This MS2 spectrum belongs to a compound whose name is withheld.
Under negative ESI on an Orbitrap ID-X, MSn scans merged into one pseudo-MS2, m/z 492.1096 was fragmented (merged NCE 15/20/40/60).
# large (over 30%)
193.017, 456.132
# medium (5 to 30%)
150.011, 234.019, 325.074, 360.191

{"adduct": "[M+Cl]-", "formula": "C23H24ClN3O5", "smiles": "O=C(NC(Cc1ccccc1)C(O)C(=O)N1CC(O)C(O)C1)c1cc2cc(Cl)ccc2[nH]1", "name": "Ingliforib"}
